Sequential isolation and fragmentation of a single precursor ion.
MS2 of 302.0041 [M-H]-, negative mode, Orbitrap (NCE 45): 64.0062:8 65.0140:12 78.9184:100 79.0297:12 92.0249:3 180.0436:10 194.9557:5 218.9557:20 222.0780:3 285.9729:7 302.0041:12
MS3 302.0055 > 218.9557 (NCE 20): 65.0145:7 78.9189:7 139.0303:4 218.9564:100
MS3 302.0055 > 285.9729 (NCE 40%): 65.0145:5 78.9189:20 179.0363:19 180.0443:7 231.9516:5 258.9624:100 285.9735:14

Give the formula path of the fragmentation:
C12H9BrN5- -(CH4)-> C11H5BrN5-
- what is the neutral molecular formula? C12H10BrN5
- Report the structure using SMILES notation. N(C)c1ncnc2c1cnn2-c1cccc(Br)c1
